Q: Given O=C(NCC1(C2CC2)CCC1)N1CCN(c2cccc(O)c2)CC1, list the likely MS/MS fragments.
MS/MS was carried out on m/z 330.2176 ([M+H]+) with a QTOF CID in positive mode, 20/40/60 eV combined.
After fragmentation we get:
abundant, over 30%: [136.0759 [C8H10NO+]	179.1183 [C10H15N2O+]]
less abundant, 5 to 30%: [134.0604 [C8H8NO+]	135.0674 [C8H9NO+]	205.0976 [C11H13N2O2+]	330.2172 [C19H28N3O2+]]
low abundance, up to 5%: [91.0544 [C7H7+]	94.0419	122.0596 [C7H8NO+]	148.0757 [C9H10NO+]	162.0916 [C10H12NO+]	163.0882 [C9H11N2O+]	176.0952 [C10H12N2O+]	177.1019 [C10H13N2O+]]
